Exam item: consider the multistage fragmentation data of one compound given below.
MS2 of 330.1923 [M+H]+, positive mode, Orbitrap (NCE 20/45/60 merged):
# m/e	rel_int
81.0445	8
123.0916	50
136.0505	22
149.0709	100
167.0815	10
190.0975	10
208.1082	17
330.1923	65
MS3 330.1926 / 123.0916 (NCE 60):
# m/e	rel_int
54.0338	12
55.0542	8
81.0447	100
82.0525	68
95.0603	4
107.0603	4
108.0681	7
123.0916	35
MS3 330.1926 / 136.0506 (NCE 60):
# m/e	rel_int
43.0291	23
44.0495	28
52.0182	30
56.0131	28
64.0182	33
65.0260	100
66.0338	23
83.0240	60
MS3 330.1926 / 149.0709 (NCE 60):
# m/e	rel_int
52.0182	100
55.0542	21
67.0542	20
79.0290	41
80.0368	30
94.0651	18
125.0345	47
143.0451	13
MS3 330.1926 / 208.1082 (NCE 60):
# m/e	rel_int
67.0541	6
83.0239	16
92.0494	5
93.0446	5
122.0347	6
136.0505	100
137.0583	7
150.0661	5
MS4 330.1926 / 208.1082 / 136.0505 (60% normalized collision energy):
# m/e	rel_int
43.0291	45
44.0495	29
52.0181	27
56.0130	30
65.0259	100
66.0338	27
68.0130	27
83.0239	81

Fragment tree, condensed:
C17H24N5O2+, minus C10H13N3O2 gives C7H11N2+
C17H24N5O2+, minus C11H18N2O gives C6H6N3O+
C17H24N5O2+, minus C9H15N3O gives C8H9N2O+
C17H24N5O2+, minus C7H10N2 gives C10H14N3O2+, minus C4H8O gives C6H6N3O+
- Identify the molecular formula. C17H23N5O2
- Candidate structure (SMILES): Cn1nc(C2CCCOC2)cc1NC(=O)c1cnc2n1CCCC2
- Exam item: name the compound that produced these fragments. N-[1-methyl-3-(oxan-3-yl)-1H-pyrazol-5-yl]-5H,6H,7H,8H-imidazo[1,2-a]pyridine-3-carboxamide
